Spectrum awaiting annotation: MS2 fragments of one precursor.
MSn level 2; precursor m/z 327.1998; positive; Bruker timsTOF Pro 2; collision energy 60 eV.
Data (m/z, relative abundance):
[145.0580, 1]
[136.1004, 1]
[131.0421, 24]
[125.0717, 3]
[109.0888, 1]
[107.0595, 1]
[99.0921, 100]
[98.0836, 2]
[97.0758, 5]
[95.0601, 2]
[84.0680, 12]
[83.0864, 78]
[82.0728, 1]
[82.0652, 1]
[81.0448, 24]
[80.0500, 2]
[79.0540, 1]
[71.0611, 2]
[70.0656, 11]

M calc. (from [M+H]+): 327.1998 - 1.0073 = 326.1925 Da
Accurate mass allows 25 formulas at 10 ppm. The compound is C16H24F2N4O (+2.2 ppm, 6 rings plus double bonds).
Fragment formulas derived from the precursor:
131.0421 C5H5F2N2+, loss of C11H20N2O
125.0717 C6H9N2O+, loss of C10H16F2N2
99.0921 C5H11N2+, loss of C11H14F2N2O
97.0758 C5H9N2+, loss of C11H16F2N2O
84.0680 C4H8N2+, loss of C12H17F2N2O
83.0864 C6H11+, loss of C10H14F2N4O
81.0448 C4H5N2+, loss of C12H20F2N2O
70.0656 C4H8N+, loss of C12H17F2N3O
Q: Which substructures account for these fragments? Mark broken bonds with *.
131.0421 *Cc1nccn1C(F)F
125.0717 *CN1CCN(C(*)=O)CC1
99.0921 *CN1CCN(*)CC1
97.0758 *CN1CCN(*)CC1
Our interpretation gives 2-cyclopropyl-1-(4-{[1-(difluoromethyl)-1H-imidazol-2-yl]methyl}piperazin-1-yl)-2-methylpropan-1-one (C16H24F2N4O): CC(C)(C(=O)N1CCN(Cc2nccn2C(F)F)CC1)C1CC1
